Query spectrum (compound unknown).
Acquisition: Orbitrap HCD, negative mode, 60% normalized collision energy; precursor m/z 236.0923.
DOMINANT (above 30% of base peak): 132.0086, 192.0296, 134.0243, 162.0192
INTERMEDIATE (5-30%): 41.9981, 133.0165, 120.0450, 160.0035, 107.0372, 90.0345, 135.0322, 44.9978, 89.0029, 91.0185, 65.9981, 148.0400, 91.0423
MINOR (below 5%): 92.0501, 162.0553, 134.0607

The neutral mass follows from [M-H]- as 236.0923 + 1.0073 = 237.0996 Da.
Formula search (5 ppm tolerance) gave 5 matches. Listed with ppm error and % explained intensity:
C10H17F2NOS -1.3 ppm, 43%
C6H16N5O3P +2.1 ppm, 74%
C12H15NO4 -2.2 ppm, 96%
Note: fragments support C12H15NO4 best. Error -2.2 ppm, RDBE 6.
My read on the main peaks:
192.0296 C9H6NO4-, loss of C3H8
162.0192 C8H4NO3-, loss of C4H10O
134.0243 C7H4NO2-, loss of C5H10O2
120.0450 C7H6NO-, loss of C5H8O3
41.9981 CNO-, loss of C11H14O3; cyanate
Fragments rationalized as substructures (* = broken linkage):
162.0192 *Nc1ccc(C(=O)OC)c(O*)c1
The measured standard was Ethopabate (C12H15NO4), SMILES c1cc(NC(C)=O)cc(OCC)c1C(=O)OC.
